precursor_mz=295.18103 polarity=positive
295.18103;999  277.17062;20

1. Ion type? [M+H]+
2. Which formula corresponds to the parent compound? C19H22N2O
3. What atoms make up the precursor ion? C19H23N2O+
4. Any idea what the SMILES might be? C12CCN(CC1C=C)C(C(O)c1ccnc3ccccc13)C2
5. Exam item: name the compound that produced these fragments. cinchonine
6. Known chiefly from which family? Rubiaceae
7. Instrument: Orbitrap ID-X
8. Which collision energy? NCE 20%
